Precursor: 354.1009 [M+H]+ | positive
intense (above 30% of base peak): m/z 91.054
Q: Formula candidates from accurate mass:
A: C19H16ClN3O2 (+1.5 ppm), C8H19Cl2F2N7O2 (-2.6 ppm), C9H19F4N5OS2 (-8.8 ppm); 96 CHNOPSFCl formulas within 10 ppm
Q: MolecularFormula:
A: C19H16ClN3O2
Q: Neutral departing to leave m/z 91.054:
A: C12H10ClN3O2
Q: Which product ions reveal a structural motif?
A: 91.054 = benzyl/tropylium
Q: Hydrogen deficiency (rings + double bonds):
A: 13
Q: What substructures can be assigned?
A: lactam; benzene ring; aryl chloride
Q: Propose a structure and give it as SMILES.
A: O=C1CC(c2nc(-c3cccc(Cl)c3)no2)CN1Cc1ccccc1
Q: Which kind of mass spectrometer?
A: Bruker timsTOF Pro 2
Q: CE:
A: 60 eV
Q: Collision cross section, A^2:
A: 184.3
